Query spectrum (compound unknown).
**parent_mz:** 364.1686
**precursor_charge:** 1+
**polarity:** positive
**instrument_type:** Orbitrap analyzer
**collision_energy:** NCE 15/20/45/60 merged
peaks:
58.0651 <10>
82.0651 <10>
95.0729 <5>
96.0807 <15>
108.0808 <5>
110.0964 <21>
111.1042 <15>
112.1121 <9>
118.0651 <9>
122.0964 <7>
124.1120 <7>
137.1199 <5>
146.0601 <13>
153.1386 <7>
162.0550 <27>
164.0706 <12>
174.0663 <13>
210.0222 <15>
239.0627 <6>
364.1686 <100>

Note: [M+H]+ assumed; M = 364.1686 - 1.0073 = 363.1613 Da.
5 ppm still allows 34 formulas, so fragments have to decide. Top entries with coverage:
C18H25N3O3S -0.9 ppm, 97%
C12H26N7O2PS +1.9 ppm, 84%
C13H20F3N7O2 -4.8 ppm, 84%
The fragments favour C18H25N3O3S (-0.9 ppm; RDBE 8).
Fragment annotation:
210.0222 C9H8NO3S+, loss of C9H18N2
146.0601 C9H8NO+, loss of C9H18N2O2S
118.0651 C8H8N+, loss of C10H18N2O3S
112.1121 C7H14N+, loss of C11H12N2O3S
111.1042 C7H13N+, loss of C11H13N2O3S
110.0964 C7H12N+, loss of C11H14N2O3S
96.0807 C6H10N+, loss of C12H16N2O3S
82.0651 C5H8N+, loss of C13H18N2O3S
58.0651 C3H8N+, loss of C15H18N2O3S
Fragment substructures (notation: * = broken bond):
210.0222 *S(=O)(=O)c1ccc2c(c1)CCC(=O)N2
146.0601 *c1ccc2c(c1)CCC(=O)N2
96.0807 *C1(*)CCCN(C)C1
The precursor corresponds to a C18H25N3O3S species with structure CN1CCCC2(CCN(S(=O)(=O)c3ccc4c(c3)CCC(=O)N4)C2)C1.
